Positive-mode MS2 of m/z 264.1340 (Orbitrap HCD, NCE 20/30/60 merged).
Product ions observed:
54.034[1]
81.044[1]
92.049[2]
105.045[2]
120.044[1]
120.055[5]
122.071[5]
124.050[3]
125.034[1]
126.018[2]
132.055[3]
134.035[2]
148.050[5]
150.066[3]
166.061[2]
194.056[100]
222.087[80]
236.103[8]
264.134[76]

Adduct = [M+H]+
Precursor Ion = C13H18N3O3+
Formula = C13H17N3O3
Smiles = CCOC(=O)c1cc(=O)[nH]c2c1c(C)nn2C(C)C
